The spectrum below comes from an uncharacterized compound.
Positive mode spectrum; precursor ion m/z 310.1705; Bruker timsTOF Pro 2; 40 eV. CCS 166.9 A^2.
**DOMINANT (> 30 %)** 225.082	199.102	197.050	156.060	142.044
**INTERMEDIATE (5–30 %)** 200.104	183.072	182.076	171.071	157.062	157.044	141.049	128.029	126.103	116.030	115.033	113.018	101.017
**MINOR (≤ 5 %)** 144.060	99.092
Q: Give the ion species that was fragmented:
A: [M+H]+
Q: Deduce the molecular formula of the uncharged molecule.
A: C14H23N5OS
Q: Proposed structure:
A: Cc1nsc(N2CCCN(C(=O)NCC3CCC3)CC2)n1
